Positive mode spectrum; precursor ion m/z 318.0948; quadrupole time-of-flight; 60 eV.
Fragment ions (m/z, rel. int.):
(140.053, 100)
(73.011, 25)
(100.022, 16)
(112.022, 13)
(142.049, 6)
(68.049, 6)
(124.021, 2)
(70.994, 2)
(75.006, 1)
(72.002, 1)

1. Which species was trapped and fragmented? [M+H]+
2. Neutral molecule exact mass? 317.0868
3. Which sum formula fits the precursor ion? C12H20N3O3S2+
4. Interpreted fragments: 140.053 C7H10NS+; 100.022 C4H6NS+; 73.011 C3H5S+
5. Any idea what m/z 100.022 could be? C4H6NS+
6. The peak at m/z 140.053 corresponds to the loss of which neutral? C5H10N2O3S
7. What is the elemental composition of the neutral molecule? C12H19N3O3S2
8. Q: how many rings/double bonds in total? 5
9. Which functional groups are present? urea, thiazole
10. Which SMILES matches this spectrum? Cc1csc(C(C)(C)NC(=O)N2CCS(=O)(=O)CC2)n1
11. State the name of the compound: N-[2-(4-methyl-1,3-thiazol-2-yl)propan-2-yl]-1,1-dioxo-1lambda6-thiomorpholine-4-carboxamide
